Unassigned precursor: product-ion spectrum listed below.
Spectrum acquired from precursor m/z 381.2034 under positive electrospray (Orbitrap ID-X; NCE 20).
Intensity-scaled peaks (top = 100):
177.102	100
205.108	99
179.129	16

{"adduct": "[M+H]+", "formula": "C20H24N6O2", "groups": "lactam, urea, benzene ring, piperidine, pyrimidine", "smiles": "O=C(Nc1ccccc1N1CCCC1=O)NC1CCCN(c2ncccn2)C1"}
